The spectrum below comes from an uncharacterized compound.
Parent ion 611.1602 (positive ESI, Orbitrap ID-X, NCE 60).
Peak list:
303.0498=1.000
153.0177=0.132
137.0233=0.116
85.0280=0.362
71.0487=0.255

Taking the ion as [M+H]+, the neutral mass is 611.1602 - 1.0073 = 610.1529 Da.
Even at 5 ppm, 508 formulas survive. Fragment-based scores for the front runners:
C25H26N10O5S2 0.0 ppm, 100%
C32H23F5N2O5 +0.3 ppm, 100%
C25H32F2O13S -0.4 ppm, 100%
C27H30O16 -0.8 ppm, 100%
Result: C27H30O16 (-0.8 ppm, RDBE 13). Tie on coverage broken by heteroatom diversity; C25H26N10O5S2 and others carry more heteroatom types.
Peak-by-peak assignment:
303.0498 C15H11O7+, loss of C12H20O9
153.0177 C7H5O4+, loss of C20H26O12; flavonoid A-ring RDA ion (1,3A+)
137.0233 C7H5O3+, loss of C20H26O13
85.0280 C4H5O2+, loss of C23H26O14
71.0487 C4H7O+, loss of C23H24O15
Matched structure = RUTIN, C27H30O16, CC1OC(OCC2OC(Oc3c(-c4ccc(O)c(O)c4)oc4cc(O)cc(O)c4c3=O)C(O)C(O)C2O)C(O)C(O)C1O
Which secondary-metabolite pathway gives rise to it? Shikimates and Phenylpropanoids; Flavonoids
Organism(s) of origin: Hypericum perforatum, Styphnolobium japonicum, Vitis vinifera, Ginkgo biloba, among others
